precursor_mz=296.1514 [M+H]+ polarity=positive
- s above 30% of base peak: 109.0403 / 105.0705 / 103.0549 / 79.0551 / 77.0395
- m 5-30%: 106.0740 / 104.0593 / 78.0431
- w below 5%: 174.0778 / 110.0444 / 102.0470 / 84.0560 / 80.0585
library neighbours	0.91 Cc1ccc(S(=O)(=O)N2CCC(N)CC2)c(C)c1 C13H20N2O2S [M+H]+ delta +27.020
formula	C16H17N5O
diagnostic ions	77.0395 = phenyl
name	3-methyl-N-[1-(2-phenylethyl)-1H-pyrazol-5-yl]-1H-pyrazole-5-carboxamide
smiles	Cc1cc(C(=O)Nc2ccnn2CCc2ccccc2)[nH]n1
instrument	Bruker timsTOF Pro 2
collision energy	60 eV
ccs	170.5
